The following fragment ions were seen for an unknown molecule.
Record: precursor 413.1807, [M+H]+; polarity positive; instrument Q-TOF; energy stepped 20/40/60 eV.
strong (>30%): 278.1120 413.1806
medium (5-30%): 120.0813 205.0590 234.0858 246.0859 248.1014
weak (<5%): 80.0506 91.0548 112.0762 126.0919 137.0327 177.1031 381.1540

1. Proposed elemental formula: C19H23F3N4O3
2. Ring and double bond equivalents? 9
3. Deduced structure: COC1(c2nc(CC(F)(F)F)no2)CCN(CC(=O)Nc2cccc(C)c2)CC1
